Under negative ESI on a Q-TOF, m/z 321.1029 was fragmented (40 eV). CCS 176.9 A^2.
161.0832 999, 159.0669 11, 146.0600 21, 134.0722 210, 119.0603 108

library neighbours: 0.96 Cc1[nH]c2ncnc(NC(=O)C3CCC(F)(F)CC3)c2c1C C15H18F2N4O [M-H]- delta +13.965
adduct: [M-H]-
neutral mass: 322.1100
candidate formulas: C8H17F3N4O6 (+0.5 ppm), C14H18N4O3S (+0.7 ppm), C9H18F4N4O2S (+4.7 ppm), C14H15FN4O4 (+7.6 ppm), C14H18F4N2S (-7.8 ppm); 59 CHNOPSFCl formulas within 10 ppm
formula: C14H18N4O3S
rdbe: 8
groups: amide, sulfone, pyrimidine
smiles: Cc1[nH]c2ncnc(NC(=O)CC3CCS(=O)(=O)C3)c2c1C
